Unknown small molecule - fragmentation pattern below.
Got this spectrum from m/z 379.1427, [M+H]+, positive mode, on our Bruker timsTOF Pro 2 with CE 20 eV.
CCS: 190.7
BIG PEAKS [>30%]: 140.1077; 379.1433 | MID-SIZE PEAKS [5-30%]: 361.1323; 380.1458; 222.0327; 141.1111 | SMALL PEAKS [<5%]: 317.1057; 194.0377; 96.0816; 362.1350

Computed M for [M+H]+: 379.1427 - 1.0073 = 378.1354
Formula: C19H23ClN2O4, +2.1 ppm, RDBE 9 (one of 124 candidates at 10 ppm).
My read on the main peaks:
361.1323 C19H22ClN2O3+, loss of water (H2O)
222.0327 C11H9ClNO2+, loss of C8H15NO2
140.1077 C8H14NO+, loss of C11H10ClNO3
Cleavage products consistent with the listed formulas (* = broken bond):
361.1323 *C(=O)CCC1CCCN(C(=O)C2CCN(c3ccc(Cl)cc3)C2=O)C1
222.0327 *C(=O)C1CCN(c2ccc(Cl)cc2)C1=O
Best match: O=C(O)CCC1CCCN(C(=O)C2CCN(c3ccc(Cl)cc3)C2=O)C1 [C19H23ClN2O4]
Note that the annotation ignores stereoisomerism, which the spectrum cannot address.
